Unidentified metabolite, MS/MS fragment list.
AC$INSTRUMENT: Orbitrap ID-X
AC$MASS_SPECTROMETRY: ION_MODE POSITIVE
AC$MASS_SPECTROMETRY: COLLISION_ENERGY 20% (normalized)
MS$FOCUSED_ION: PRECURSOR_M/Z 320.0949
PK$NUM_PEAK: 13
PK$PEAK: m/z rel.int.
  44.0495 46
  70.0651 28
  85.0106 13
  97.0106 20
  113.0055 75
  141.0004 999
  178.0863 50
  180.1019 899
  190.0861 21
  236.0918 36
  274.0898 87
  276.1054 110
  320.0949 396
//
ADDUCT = [M+H]+
NEUTRAL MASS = 319.0878
PRECURSOR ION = C16H18NO4S+
FRAGMENTS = 276.1054 C15H18NO2S+, 274.0898 C15H16NO2S+, 180.1019 C10H14NO2+, 141.0004 C6H5O2S+, 113.0055 C5H5OS+
NEUTRAL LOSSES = CO2 (carbon dioxide) to 276.1054; CH2O2 (formic acid (or H2O + CO)) to 274.0898
FORMULA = C16H17NO4S
RDBE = 9
GROUPS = carboxylic acid; tertiary amine; benzene ring; thiophene
SMILES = CN(CC1COc2ccccc2O1)C(C(=O)O)c1ccsc1
